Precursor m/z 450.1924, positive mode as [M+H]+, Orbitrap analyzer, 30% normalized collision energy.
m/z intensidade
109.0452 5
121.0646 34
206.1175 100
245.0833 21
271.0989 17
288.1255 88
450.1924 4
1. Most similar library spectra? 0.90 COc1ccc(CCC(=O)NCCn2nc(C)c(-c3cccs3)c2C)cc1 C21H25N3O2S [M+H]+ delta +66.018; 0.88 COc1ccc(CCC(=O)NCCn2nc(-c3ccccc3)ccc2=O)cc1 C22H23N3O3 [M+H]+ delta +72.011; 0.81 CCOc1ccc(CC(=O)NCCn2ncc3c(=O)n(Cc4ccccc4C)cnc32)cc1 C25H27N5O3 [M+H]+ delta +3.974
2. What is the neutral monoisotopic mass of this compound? 449.1863
3. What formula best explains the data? C24H24FN5O3
4. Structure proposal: COc1ccc(CCC(=O)NCCn2ncc3c(=O)n(Cc4ccccc4F)cnc32)cc1
